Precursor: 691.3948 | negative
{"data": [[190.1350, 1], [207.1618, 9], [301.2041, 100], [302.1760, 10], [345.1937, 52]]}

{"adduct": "[2M-H]-", "neutral_mass": "346.2005", "formula": "C18H26N4O3", "precursor_ion": "C36H51N8O6-", "fragments": "345.1937 C18H25N4O3-, 301.2041 C17H25N4O-, 207.1618 C11H19N4-", "rdbe": "8", "smiles": "CC(C)c1nc(CC2CCN(C(=O)C3(C(=O)O)CC=CC3)CC2)n[nH]1", "instrument": "Bruker timsTOF Pro 2", "collision_energy": "stepped 20/40/60 eV", "ccs": "264.9"}
